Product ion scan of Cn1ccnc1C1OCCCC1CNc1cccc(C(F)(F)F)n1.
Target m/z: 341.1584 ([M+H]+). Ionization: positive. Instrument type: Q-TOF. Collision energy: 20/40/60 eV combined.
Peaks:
> 30 %: 341.159 [C16H20F3N4O+], 167.118 [C9H15N2O+] | 5–30 %: 179.118 [C10H15N2O+], 175.048 [C7H6F3N2+], 155.042 [C7H5F2N2+], 149.108 [C9H13N2+], 122.084 [C7H10N2+], 121.076 [C7H9N2+], 107.061 [C6H7N2+], 95.061 [C5H7N2+] | ≤ 5 %: 133.076 [C8H9N2+], 128.031 [C6H4F2N+]
